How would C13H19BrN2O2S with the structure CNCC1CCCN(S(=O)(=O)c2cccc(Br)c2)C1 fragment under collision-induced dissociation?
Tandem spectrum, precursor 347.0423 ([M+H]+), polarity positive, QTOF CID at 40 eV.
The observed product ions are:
mz,intensity,formula
154.949,100,C6H4Br+
218.912,73,C6H4BrO2S+
261.954,61,C8H9BrNO2S+
316.001,30,C12H15BrNO2S+
96.081,12,C6H10N+
347.043,10,C13H20BrN2O2S+
82.066,9,C5H8N+
97.089,7,C6H11N+
247.938,6,C7H7BrNO2S+
182.956,4,
